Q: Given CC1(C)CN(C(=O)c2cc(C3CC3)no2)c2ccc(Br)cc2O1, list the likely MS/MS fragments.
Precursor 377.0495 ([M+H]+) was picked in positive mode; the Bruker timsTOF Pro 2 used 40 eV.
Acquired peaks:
# +++ over 30%
108.045 [C6H6NO+] 134.097 [C9H12N+] 136.040 [C7H6NO2+] 162.092 [C10H12NO+] 197.955 [C7H5BrNO+]
# ++ 5 to 30%
80.050 [C5H6N+] 110.060 [C6H8NO+] 120.045 [C7H6NO+] 145.066 [C10H9O+] 147.068 160.076 [C10H10NO+] 241.010 [C10H12BrNO+] 242.018 [C10H13BrNO+] 255.077 [C14H11N2O3+] 283.109 [C16H15N2O3+] 298.132 [C17H18N2O3+]
Collision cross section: 180.6
